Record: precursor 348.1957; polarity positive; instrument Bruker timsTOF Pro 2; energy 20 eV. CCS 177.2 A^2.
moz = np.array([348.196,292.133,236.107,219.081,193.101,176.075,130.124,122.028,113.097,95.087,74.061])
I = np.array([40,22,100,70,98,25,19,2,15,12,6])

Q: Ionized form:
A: [M+H]+
Q: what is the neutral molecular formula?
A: C15H29N3O4S
Q: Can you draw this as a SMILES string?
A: CCS(=O)(=O)N1CCC(NC(=O)NC2CCOC(C)(C)C2)CC1
Q: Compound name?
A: 1-(2,2-dimethyloxan-4-yl)-3-[1-(ethanesulfonyl)piperidin-4-yl]urea
